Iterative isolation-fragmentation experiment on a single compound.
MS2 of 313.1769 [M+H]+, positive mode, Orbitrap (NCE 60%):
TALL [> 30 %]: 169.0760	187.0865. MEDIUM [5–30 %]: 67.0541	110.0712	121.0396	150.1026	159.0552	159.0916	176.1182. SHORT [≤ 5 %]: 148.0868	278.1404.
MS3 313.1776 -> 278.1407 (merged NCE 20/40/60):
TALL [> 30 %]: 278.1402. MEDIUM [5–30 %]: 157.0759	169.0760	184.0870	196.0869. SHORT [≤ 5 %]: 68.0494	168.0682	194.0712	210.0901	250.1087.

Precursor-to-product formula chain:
C16H21N6O+ -(H5NO)-> C16H16N5+
Predicted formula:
C16H20N6O
Deduced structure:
NC(=O)c1cnccc1N1CCC(c2nnc3n2CCC3)CC1
